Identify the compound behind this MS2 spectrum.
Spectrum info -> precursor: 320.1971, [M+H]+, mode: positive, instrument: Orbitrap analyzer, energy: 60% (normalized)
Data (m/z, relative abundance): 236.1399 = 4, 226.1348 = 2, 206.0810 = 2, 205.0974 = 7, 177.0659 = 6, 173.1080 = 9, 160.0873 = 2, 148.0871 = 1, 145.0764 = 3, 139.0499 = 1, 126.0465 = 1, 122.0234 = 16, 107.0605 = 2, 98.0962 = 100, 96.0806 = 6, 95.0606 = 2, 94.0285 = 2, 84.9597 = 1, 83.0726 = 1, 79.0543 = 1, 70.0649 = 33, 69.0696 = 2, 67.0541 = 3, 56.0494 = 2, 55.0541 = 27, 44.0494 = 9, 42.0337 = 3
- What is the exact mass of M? 319.1896
- Precursor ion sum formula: C17H26N3O3+
- Key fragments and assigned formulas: 98.0962 C6H12N+, 70.0649 C4H8N+, 55.0541 C4H7+
- Looking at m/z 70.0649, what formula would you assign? C4H8N+
- The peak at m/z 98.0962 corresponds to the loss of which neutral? C11H14N2O3
- Empirical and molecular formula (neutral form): C17H25N3O3
- how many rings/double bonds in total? 7
- Notes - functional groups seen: amide; tertiary amine; pyridine; piperidine
- Identify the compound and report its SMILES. CN1CCC(NC(=O)c2ccnc(OC3CCOCC3)c2)CC1
